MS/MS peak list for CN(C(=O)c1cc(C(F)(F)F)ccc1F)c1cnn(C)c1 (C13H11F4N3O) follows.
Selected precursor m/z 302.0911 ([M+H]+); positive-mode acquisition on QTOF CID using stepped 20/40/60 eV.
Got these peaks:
95.061; 6
110.072; 5
113.020; 4
143.011; 4
163.017; 68
191.012; 100
204.043; 6
262.079; 10
282.086; 2
302.092; 83
Ion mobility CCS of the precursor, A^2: 168.8
